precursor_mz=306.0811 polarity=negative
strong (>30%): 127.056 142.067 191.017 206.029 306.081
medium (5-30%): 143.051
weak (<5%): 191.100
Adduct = [M-H]-
Candidate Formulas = C15H17NO4S (+1.8 ppm), C18H14ClN3 (+2.4 ppm), C17H19Cl2N (-3.5 ppm), C15H14FNO5 (+9.0 ppm); 46 CHNOPSFCl formulas within 10 ppm
Formula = C15H17NO4S
Groups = carboxylic acid; sulfonamide; benzene ring
Smiles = CC(C)C(NS(=O)(=O)c1ccc2ccccc2c1)C(=O)O
Instrument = Bruker timsTOF Pro 2
Collision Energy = stepped 20/40/60 eV
Ccs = 170.7
